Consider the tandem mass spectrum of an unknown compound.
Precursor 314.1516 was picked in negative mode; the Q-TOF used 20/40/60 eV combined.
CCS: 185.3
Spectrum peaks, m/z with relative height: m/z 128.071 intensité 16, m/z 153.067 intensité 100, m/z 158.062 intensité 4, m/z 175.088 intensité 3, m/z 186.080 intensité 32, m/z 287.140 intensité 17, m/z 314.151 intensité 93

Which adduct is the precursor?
[M-H]-
Molecular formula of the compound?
C17H21N3O3
Molecular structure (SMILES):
Cc1ccc(C(=O)NCc2nnc(C3CCCOC3)o2)c(C)c1
Proper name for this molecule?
2,4-dimethyl-N-{[5-(oxan-3-yl)-1,3,4-oxadiazol-2-yl]methyl}benzamide
